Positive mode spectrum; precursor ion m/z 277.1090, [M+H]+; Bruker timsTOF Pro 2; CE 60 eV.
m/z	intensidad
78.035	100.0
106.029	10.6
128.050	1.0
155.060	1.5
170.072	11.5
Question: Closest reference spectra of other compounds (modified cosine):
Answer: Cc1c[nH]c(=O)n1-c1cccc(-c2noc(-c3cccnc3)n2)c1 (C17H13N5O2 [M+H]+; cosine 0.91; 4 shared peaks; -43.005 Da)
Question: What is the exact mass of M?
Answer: 276.1011
Question: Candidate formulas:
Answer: C13H21FOS2 (-0.2 ppm), C16H12N4O (+2.2 ppm), C7H18ClFN4O4 (+6.0 ppm); 26 CHNOPSFCl formulas within 10 ppm
Question: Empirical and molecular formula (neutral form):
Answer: C16H12N4O
Question: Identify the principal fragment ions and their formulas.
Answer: 170.072 C10H8N3+, 106.029 C6H4NO+, 78.035 C5H4N+
Question: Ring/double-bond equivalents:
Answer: 13
Question: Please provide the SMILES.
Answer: O=C(c1cccnc1)N(c1ccccn1)c1ccccn1
